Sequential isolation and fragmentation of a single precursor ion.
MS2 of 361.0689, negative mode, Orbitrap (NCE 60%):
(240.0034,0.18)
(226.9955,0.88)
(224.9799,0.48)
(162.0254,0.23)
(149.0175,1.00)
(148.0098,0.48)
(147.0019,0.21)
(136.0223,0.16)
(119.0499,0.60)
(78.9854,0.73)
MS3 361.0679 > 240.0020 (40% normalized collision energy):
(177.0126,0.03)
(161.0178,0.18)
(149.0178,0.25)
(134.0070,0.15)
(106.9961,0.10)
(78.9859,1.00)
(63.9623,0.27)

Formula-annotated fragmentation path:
C17H17N2O3S2- -(C8H9O)-> C9H8N2O2S2-
{"adduct": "[M-H]-", "formula": "C17H18N2O3S2", "smiles": "COc1ccc(CCNc2nc3c(S(C)(=O)=O)cccc3s2)cc1", "name": "4-methanesulfonyl-N-[2-(4-methoxyphenyl)ethyl]-1,3-benzothiazol-2-amine"}
